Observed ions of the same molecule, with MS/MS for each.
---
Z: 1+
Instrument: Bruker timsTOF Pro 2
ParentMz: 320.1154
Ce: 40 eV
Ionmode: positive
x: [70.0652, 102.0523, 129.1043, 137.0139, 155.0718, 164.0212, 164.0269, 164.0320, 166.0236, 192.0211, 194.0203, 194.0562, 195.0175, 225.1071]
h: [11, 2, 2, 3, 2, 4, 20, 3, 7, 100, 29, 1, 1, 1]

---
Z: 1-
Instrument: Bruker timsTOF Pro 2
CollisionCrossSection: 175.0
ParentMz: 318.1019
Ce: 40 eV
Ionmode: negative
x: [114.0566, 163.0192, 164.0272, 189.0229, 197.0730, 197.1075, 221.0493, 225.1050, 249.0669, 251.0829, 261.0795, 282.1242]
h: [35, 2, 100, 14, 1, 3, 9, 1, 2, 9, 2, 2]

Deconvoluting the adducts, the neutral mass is 319.1081 from 320.1154 as [M+H]+; 319.1092 from 318.1019 as [M-H]-.
1. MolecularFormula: C16H18ClN3O2
2. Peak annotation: from the [M+H]+ precursor, 192.0211 C10H7ClNO+; 164.0269 C9H7ClN+; 70.0652 C4H8N+
3. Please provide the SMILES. c1(Cl)c(C(=O)N2CCCC2C(=O)NC)[nH]c2ccc(C)cc12
